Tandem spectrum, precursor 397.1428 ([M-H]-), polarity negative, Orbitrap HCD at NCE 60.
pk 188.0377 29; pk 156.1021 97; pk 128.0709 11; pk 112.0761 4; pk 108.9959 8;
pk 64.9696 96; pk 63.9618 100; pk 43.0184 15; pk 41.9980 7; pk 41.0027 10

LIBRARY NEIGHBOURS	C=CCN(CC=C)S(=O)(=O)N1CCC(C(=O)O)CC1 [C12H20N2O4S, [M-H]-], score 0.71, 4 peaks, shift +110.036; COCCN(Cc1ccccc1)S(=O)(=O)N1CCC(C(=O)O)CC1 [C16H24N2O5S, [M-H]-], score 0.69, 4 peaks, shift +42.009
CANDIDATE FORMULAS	C15H23F4N4O2P (+1.5 ppm), C18H26N2O6S (-2.7 ppm), C15H27ClF4O5 (+4.4 ppm); 71 CHNOPSFCl formulas within 5 ppm
FORMULA	C18H26N2O6S
FRAGMENTS	188.0377 C7H10NO3S-, 156.1021 C8H14NO2-, 64.9696 HO2S-, 63.9618 O2S-, 43.0184 C2H3O-
SMILES	CCOC(=O)C1CCN(S(=O)(=O)CCNC(=O)c2ccc(OC)cc2)CC1
